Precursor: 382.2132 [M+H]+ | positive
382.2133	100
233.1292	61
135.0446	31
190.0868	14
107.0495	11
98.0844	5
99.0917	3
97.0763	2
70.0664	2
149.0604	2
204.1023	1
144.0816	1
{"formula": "C22H27N3O3", "fragments": "233.1292 C13H17N2O2+, 190.0868 C11H12NO2+, 135.0446 C8H7O2+", "groups": "carboxylic acid; amide; tertiary amine; benzene ring; piperazine", "smiles": "Cc1cccc(C)c1NC(=O)CN1CCN(Cc2ccc(C(=O)O)cc2)CC1", "instrument": "Bruker timsTOF Pro 2", "collision_energy": "stepped 20/40/60 eV", "ccs": "190.2"}
